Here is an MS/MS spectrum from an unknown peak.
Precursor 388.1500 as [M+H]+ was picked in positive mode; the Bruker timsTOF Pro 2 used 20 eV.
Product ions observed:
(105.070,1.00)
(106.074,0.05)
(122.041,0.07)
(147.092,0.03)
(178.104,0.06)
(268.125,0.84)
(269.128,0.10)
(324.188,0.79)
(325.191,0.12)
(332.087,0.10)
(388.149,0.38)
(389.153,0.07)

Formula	C20H22FN3O2S
Smiles	Cc1ccccc1CS(=O)(=O)c1nnc(-c2ccccc2F)n1CC(C)C
Name	3-(2-fluorophenyl)-5-[(2-methylphenyl)methanesulfonyl]-4-(2-methylpropyl)-4H-1,2,4-triazole
